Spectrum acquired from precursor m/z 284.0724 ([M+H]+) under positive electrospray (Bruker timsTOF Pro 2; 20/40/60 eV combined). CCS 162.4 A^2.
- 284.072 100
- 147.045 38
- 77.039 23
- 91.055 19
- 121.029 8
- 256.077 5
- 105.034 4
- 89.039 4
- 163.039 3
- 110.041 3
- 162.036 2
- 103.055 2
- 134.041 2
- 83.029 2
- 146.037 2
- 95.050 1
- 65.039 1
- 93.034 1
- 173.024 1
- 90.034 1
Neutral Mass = 283.0645
Candidate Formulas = C8H12ClF2N5O2 (+1.3 ppm), C16H10FNO3 (+2.3 ppm), C5H13ClF3N5O3 (-2.7 ppm), C13H15Cl2N3 (+2.9 ppm); 37 CHNOPSFCl formulas within 10 ppm
Formula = C16H10FNO3
Fragments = 256.077 C15H11FNO2+; 77.039 C6H5+
Smiles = O=C(Nc1ccccc1F)c1cc(=O)c2ccccc2o1
